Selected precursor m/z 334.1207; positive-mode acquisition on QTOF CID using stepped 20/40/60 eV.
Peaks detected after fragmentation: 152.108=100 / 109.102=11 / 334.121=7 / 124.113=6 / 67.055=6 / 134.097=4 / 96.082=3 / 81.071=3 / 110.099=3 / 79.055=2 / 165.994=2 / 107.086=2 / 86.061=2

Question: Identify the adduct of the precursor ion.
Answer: [M+H]+
Question: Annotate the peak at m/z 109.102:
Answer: C8H13+
Question: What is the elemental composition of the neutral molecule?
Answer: C14H18F3N3OS
Question: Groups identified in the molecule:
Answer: urea; piperidine; thiazole; trifluoromethyl
Question: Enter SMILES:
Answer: O=C(NCc1nc(C(F)(F)F)cs1)N1CCCC2CCCC21
